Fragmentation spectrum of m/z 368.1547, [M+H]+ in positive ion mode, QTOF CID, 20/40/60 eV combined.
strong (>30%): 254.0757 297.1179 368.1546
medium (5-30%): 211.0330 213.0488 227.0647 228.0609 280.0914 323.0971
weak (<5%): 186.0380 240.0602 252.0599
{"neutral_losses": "C2H7N (dimethylamine or ethylamine) to 323.0971", "formula": "C19H21N5OS", "smiles": "CCNC(=O)N1CCN(c2ncnc3sc(-c4ccccc4)cc23)CC1"}
